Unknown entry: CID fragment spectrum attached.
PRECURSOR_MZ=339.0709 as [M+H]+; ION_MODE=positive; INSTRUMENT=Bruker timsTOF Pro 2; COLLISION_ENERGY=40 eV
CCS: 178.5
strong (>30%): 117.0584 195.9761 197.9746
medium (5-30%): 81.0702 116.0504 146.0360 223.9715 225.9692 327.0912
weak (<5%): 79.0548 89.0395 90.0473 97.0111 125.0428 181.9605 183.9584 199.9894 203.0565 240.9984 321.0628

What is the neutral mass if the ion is [M+H]+? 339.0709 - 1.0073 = 338.0636 Da.
Allowing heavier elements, C15H19BrN2O2 fits at +1.9 ppm (RDBE 7).
Here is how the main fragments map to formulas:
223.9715 C9H7BrNO+, loss of C6H13NO
195.9761 C8H7BrN+, loss of C7H13NO2
117.0584 C8H7N+, loss of C7H13BrNO2
116.0504 C8H6N+, loss of C7H14BrNO2
81.0702 C6H9+, loss of C9H11BrN2O2
Here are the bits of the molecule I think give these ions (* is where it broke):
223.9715 *C(=O)C1(c2cncc(Br)c2)CC1
195.9761 *C1(c2cncc(Br)c2)CC1
117.0584 *c1cncc(C2(*)CC2)c1
116.0504 *c1cncc(C2(*)CC2)c1
Conclusion: 1-(5-bromopyridin-3-yl)-N-(2-cyclopropyl-2-hydroxypropyl)cyclopropane-1-carboxamide, C15H19BrN2O2, O=C(NCC(C)(O)C1CC1)C1(c2cncc(Br)c2)CC1.
